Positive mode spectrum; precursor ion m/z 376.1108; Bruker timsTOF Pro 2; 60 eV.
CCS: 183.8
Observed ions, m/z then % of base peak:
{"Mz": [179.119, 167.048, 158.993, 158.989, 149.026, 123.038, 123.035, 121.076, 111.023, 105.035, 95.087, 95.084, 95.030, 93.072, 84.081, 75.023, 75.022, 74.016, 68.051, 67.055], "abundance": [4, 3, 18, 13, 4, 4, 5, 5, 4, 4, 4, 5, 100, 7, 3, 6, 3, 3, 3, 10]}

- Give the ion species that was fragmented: [M+Na]+
- Formula: C16H20FN3O3S
- Deduced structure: Cc1nc(C2(NS(=O)(=O)c3ccccc3F)CCCCCC2)no1
